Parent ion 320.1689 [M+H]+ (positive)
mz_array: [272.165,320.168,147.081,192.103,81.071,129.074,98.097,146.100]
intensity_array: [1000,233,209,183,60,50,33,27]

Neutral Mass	319.1606
Formula	C18H25NO2S
Fragments	272.165 C17H22NO2+, 192.103 C11H14NO2+, 147.081 C10H11O+, 129.074 C7H13S+, 81.071 C6H9+
Groups	amide, thioether, benzene ring
Smiles	CSC1CCCC(NC(=O)C2Cc3cc(C)c(C)cc3O2)C1
Instrument	Bruker timsTOF Pro 2
Collision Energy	20 eV
Ccs	181.2
